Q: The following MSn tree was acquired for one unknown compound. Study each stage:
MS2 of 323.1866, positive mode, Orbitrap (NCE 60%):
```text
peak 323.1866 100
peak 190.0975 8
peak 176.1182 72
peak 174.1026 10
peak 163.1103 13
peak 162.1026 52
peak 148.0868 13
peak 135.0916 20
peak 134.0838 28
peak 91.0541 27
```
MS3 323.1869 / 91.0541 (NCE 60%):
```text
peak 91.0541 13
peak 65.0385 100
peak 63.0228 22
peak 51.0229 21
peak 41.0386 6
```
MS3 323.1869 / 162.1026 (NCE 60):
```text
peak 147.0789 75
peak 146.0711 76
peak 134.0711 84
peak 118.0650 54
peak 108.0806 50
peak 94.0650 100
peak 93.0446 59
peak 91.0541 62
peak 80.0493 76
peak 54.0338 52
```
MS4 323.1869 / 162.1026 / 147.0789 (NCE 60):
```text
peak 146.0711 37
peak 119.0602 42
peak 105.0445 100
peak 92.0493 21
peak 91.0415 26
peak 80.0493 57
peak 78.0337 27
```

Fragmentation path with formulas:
C19H23N4O+, minus C12H16N4O gives C7H7+
C19H23N4O+, minus C10H11NO gives C9H12N3+, minus CH3 gives C8H9N3+
{"adduct": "[M+H]+", "formula": "C19H22N4O", "smiles": "C1CCCc2c1ncnc2N1CCN(Cc2ccccc2)C(=O)C1"}
